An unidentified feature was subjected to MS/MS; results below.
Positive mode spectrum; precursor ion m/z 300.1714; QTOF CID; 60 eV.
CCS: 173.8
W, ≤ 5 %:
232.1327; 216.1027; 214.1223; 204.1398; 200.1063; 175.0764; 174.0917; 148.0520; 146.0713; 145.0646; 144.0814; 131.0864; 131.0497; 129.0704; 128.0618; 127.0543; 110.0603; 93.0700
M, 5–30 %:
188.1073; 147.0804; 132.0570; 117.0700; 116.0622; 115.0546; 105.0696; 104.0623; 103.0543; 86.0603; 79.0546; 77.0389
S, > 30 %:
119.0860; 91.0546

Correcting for [M+H]+, the parent compound comes out at 300.1714 - 1.0073 = 299.1641 Da.
Within 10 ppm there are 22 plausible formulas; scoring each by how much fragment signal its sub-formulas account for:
C14H22FN3O3 -1.3 ppm, 88%
C17H21N3O2 +2.5 ppm, 100%
C15H26NO3P -3.0 ppm, 87%
C10H18FN9O +7.7 ppm, 97%
Rather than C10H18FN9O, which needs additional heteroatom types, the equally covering C17H21N3O2 is selected (+2.5 ppm, RDBE 9).
Main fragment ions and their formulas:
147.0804 C10H11O+, loss of C7H11N3O
119.0860 C9H11+, loss of C8H11N3O2
117.0700 C9H9+, loss of C8H13N3O2
104.0623 C8H8+, loss of C9H14N3O2
103.0543 C8H7+, loss of C9H15N3O2
91.0546 C7H7+, loss of C10H15N3O2; benzyl/tropylium
86.0603 C4H8NO+, loss of C13H14N2O
Annotated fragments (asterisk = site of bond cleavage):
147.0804 *C1Cc2cc(C)c(C)cc2O1
119.0860 *Cc1cc(C)c(C)cc1*
117.0700 *Cc1cc(C)c(C)cc1*
104.0623 *c1cc(C)c(C)cc1*
Pretty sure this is Cc1cc2c(cc1C)OC(C(=O)N(C)CCn1cccn1)C2 - formula checks out as C17H21N3O2.
